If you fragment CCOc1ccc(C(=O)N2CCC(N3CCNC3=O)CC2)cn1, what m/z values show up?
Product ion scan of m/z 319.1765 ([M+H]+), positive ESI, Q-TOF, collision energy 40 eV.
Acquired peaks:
mz 170.1294 intens 3 "C8H16N3O+"
mz 150.0558 intens 31 "C8H8NO2+"
mz 122.0246 intens 100 "C6H4NO2+"
mz 94.0295 intens 10 "C5H4NO+"
mz 84.0812 intens 3 "C5H10N+"
CCS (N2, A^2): 177.3
